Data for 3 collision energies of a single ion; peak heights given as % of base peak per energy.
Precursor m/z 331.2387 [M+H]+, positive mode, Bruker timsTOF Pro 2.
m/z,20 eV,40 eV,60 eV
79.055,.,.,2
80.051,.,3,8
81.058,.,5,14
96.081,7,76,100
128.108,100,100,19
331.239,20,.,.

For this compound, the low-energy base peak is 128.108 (C7H14NO+) and the high-energy base peak is 96.081 (C6H10N+).
{"fragments": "128.108 C7H14NO+; 96.081 C6H10N+; 81.058 C5H7N+", "formula": "C20H30N2O2", "smiles": "COC1CN(C)C(C)(C(=O)N2CCC(Cc3ccccc3)CC2)C1"}
